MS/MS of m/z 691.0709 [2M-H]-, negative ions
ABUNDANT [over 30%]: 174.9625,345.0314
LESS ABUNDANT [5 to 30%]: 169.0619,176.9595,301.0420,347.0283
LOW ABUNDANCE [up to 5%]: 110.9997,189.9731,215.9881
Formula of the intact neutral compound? C13H15ClN2O5S
What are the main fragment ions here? 174.9625 C6H4ClO2S-, 169.0619 C7H9N2O3-
Does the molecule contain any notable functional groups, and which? carboxylic acid, amide, sulfonamide, benzene ring, aryl chloride
Compound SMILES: O=C(NC1(C(=O)O)CC1)C(C)NS(=O)(=O)c1ccc(Cl)cc1
Which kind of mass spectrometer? Bruker timsTOF Pro 2
Which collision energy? 40 eV
CCS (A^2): 235.9
